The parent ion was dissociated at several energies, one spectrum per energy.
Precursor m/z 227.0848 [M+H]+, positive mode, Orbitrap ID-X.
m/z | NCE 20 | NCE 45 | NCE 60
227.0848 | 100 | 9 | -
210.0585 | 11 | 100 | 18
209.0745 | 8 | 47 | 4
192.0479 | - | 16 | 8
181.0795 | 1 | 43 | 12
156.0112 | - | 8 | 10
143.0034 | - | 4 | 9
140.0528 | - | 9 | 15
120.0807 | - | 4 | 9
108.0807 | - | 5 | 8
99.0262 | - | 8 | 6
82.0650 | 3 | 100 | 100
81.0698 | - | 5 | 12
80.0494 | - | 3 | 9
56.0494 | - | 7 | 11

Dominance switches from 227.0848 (C10H15N2O2S+) to 82.0650 (C5H8N+) across the collision energy range.
fragments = 210.0585 C10H12NO2S+; 209.0745 C10H13N2OS+; 192.0479 C10H10NOS+; 181.0795 C9H13N2S+; 156.0112 C6H6NO2S+; 140.0528 C7H10NS+; 82.0650 C5H8N+; 81.0698 C6H9+
formula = C10H14N2O2S
smiles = O=C(O)c1csc(CC2CCNCC2)n1
